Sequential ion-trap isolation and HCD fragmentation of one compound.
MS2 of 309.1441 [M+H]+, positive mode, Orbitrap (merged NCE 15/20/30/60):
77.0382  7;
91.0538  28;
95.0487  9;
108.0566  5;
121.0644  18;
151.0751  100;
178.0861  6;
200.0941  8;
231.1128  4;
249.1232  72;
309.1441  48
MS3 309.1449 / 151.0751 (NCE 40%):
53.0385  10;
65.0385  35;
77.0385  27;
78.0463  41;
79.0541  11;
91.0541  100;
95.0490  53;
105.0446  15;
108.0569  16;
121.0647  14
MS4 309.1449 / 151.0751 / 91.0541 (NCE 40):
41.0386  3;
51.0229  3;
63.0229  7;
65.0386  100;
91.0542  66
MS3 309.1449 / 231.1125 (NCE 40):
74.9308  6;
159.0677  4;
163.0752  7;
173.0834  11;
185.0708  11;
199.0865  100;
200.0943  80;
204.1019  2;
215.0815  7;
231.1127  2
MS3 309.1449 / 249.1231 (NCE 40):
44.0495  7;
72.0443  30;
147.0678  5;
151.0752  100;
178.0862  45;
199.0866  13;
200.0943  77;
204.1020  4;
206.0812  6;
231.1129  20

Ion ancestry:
C15H21N2O5+, minus C6H10N2O3 gives C9H11O2+, minus C2H4O2 gives C7H7+
C15H21N2O5+, minus C2H6O3 gives C13H15N2O2+
C15H21N2O5+, minus C2H4O2 gives C13H17N2O3+
- Empirical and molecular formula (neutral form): C15H20N2O5
- Output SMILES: COc1cc(CN2CCNC(=O)C2CC(=O)O)cc(OC)c1
